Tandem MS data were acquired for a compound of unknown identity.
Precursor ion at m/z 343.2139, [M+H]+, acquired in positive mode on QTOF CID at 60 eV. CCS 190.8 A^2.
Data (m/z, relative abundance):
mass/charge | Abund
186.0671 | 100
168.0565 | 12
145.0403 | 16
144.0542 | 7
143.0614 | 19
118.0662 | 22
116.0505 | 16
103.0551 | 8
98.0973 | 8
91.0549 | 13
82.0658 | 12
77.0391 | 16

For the [M+H]+ case the neutral comes to 343.2139 - 1.0073 = 342.2066 Da.
Neutral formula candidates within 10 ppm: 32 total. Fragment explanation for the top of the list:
C19H26N4O2 +3.1 ppm, 97%
C9H24F2N10O2 +4.2 ppm, 53%
C11H30N6O4S +5.0 ppm, 55%
C14H26F4N4O +6.9 ppm, 48%
C24H26N2 -8.7 ppm, 46%
Fragment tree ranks C19H26N4O2 first (+3.1 ppm, RDBE 9).
Breaking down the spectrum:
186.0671 C10H8N3O+, loss of C9H19NO
168.0565 C10H6N3+, loss of C9H21NO2
143.0614 C9H7N2+, loss of C10H20N2O2
98.0973 C6H12N+, loss of C13H15N3O2
82.0658 C5H8N+, loss of C14H19N3O2
77.0391 C6H5+, loss of C13H22N4O2; phenyl
Substructure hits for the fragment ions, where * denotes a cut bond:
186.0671 *C(=O)Nc1cc(-c2ccccc2)nn1*
143.0614 *c1cc(-c2ccccc2)nn1*
98.0973 *C(CN(*)C)C1CC1
77.0391 *c1ccccc1
Taken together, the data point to CC(C)n1nc(-c2ccccc2)cc1NC(=O)N(C)CC(O)C1CC1 (C19H26N4O2).
